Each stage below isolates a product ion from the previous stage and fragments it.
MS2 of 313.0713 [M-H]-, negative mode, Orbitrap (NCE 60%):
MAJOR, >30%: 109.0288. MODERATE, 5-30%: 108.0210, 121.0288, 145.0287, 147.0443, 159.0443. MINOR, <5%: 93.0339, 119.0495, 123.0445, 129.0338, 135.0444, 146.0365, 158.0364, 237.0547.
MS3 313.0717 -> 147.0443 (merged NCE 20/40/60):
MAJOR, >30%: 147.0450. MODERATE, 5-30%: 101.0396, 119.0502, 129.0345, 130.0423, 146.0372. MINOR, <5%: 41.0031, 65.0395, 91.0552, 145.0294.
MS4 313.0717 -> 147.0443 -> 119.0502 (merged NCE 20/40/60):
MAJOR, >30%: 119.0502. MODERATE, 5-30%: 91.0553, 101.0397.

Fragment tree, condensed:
C17H13O6- -(C8H6O4)-> C9H7O2- -(CO)-> C8H7O-
1. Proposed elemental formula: C17H14O6
2. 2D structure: O=C(O)C=Cc1ccc(O)c(O)c1C=Cc1ccc(O)c(O)c1
3. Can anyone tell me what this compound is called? salvianolic acid F
4. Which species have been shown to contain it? Salvia miltiorrhiza
